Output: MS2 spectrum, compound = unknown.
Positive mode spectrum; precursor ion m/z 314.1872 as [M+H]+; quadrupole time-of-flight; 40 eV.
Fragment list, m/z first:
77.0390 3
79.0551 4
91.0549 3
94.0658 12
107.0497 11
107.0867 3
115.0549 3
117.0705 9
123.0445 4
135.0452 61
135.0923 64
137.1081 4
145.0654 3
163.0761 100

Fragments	163.0761 C10H11O2+, 135.0923 C8H11N2+, 135.0452 C8H7O2+
Diagnostic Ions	91.0549 = benzyl/tropylium, 77.0390 = phenyl
Formula	C18H23N3O2
Smiles	Cc1ncc(C(C)NCc2cccc3c2OCCCO3)c(C)n1
